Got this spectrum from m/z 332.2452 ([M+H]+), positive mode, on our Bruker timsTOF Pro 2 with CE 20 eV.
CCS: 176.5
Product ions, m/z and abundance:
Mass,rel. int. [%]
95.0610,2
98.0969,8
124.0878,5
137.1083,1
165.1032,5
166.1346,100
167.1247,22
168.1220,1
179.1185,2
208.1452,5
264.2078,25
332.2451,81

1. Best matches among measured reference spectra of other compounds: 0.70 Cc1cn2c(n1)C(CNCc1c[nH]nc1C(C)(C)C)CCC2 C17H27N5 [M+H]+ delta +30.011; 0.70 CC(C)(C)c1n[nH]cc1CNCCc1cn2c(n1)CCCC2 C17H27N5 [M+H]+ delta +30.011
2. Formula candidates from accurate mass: C18H29N5O (+2.2 ppm), C18H37NS2 (+3.6 ppm), C13H29F4N5 (+6.1 ppm), C17H33NO5 (+6.2 ppm), C15H33N5OS (-8.0 ppm); 8 CHNOPSFCl formulas within 10 ppm
3. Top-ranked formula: C18H29N5O
4. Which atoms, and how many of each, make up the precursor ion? C18H30N5O+
5. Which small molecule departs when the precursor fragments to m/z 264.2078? C3H4N2
6. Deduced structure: CC(C)C(Cn1cccn1)NCC1CCCOC1c1ccnn1C
7. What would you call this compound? [3-methyl-1-(1H-pyrazol-1-yl)butan-2-yl]({[(2R,3S)-2-(1-methyl-1H-pyrazol-5-yl)oxan-3-yl]methyl})amine
